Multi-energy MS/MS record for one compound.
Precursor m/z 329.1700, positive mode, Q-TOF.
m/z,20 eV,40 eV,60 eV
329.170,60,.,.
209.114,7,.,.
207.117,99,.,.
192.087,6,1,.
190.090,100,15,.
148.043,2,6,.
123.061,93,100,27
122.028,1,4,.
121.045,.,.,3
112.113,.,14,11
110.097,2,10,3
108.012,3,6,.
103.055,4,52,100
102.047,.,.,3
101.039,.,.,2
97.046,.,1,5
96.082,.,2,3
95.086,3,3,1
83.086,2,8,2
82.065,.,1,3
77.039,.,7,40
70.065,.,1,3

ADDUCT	[M+H]+
FRAGMENTS	190.090 C8H16NO2S+, 123.061 C8H8F+, 112.113 C7H14N+, 110.097 C7H12N+, 77.039 C6H5+
FORMULA	C16H25FN2O2S
SMILES	CCC1CN(S(C)(=O)=O)CCC1NC(C)c1cccc(F)c1
